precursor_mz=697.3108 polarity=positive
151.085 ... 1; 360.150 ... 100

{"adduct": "[2M+Na]+", "neutral_mass": "337.1602", "formula": "C17H21F2N3O2", "rdbe": "8", "smiles": "CNC(=O)C1CCCN1C(=O)NC(c1cc(F)ccc1F)C1CC1", "name": "N1-[cyclopropyl(2,5-difluorophenyl)methyl]-N2-methylpyrrolidine-1,2-dicarboxamide", "instrument": "Bruker timsTOF Pro 2", "collision_energy": "40 eV", "ccs": "248.8"}
